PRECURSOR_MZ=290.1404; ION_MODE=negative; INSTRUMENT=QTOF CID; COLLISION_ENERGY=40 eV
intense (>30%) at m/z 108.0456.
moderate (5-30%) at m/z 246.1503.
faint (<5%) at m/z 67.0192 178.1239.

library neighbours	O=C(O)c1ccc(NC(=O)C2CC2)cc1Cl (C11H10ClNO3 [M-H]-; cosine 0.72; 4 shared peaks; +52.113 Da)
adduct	[M-H]-
formula	C16H21NO4
precursor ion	C16H20NO4-
fragments	246.1503 C15H20NO2-; 178.1239 C11H16NO-; 108.0456 C6H6NO-
smiles	O=C(CCC1CCCCC1)Nc1ccc(C(=O)O)c(O)c1
name	4-(3-cyclohexylpropanamido)-2-hydroxybenzoic acid
